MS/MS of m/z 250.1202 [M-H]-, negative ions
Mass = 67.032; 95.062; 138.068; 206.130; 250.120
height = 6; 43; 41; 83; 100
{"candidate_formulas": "C12H17N3O3 (+1.9 ppm), C12H17F4N (-8.9 ppm), C12H20ClF2N (+8.9 ppm); 9 CHNOPSFCl formulas within 10 ppm", "formula": "C12H17N3O3", "neutral_losses": "CO2 (carbon dioxide) to 206.130", "smiles": "CCn1cc(C(=O)N2CCC(C)(C(=O)O)C2)cn1", "instrument": "Bruker timsTOF Pro 2", "collision_energy": "stepped 20/40/60 eV", "ccs": "162.0"}
